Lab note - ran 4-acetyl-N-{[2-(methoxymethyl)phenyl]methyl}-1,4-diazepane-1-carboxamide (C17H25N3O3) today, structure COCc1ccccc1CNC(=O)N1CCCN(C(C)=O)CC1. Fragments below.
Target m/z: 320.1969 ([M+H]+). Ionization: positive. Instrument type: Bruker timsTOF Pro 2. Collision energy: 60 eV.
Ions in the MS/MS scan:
| MZ | Intensity | annotation |
| --- | --- | --- |
| 77.0387 | 19 | C6H5+ |
| 79.0545 | 13 | C6H7+ |
| 84.0812 | 47 | C5H10N+ |
| 91.0548 | 100 | C7H7+ |
| 99.0557 | 29 | C4H7N2O+ |
| 99.0923 | 11 | C5H11N2+ |
| 100.0760 | 12 | C5H10NO+ |
| 101.1075 | 21 | C5H13N2+ |
| 103.0546 | 20 | C8H7+ |
| 105.0701 | 85 | C8H9+ |
| 117.0576 | 35 | C8H7N+ |
| 118.0655 | 56 | C8H8N+ |
| 119.0495 | 36 | C8H7O+ |
| 127.0874 | 69 | C6H11N2O+ |
| 128.0499 | 14 | C9H6N+ |
| 146.0608 | 52 | C9H8NO+ |
